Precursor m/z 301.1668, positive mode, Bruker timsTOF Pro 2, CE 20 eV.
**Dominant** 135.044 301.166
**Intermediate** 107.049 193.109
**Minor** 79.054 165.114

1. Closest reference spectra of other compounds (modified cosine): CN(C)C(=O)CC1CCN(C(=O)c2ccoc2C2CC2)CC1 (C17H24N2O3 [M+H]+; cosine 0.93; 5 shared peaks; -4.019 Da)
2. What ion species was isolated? [M+H]+
3. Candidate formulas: C16H20N4O2 (+3.0 ppm), C13H24ClF3N2 (+5.0 ppm), C11H20F4N4O (+7.3 ppm), C9H17FN10O (+8.1 ppm); 25 CHNOPSFCl formulas within 10 ppm
4. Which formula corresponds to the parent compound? C16H20N4O2
5. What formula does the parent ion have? C16H21N4O2+
6. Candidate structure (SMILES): Cc1nc(C2CCCCN2C(=O)c2ccoc2C2CC2)n[nH]1
